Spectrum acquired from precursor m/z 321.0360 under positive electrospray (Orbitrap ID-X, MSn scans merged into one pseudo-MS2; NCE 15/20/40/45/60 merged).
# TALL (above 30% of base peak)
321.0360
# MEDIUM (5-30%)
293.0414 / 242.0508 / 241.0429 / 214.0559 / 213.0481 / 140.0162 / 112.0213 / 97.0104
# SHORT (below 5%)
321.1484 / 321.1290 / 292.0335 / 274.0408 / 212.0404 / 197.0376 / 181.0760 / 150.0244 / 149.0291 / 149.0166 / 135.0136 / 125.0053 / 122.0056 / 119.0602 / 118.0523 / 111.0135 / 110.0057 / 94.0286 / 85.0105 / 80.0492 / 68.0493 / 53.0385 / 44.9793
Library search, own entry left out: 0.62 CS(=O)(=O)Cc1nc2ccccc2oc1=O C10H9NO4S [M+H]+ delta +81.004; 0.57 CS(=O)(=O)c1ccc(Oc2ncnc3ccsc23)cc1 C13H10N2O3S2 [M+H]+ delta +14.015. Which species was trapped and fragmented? [M+H]+. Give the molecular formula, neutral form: C14H12N2O3S2. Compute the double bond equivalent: 10. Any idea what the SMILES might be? c1cc(S(C)(=O)=O)ccc1Nc1nc(-c2ccoc2)cs1.
